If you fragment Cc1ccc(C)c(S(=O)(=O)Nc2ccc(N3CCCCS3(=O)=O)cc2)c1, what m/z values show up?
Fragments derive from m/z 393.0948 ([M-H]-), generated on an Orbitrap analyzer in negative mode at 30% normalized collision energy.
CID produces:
No. mass Height
1 393.094 0.08
2 329.132 0.08
3 327.116 0.15
4 169.032 1.00
5 159.092 0.27
6 63.962 0.12
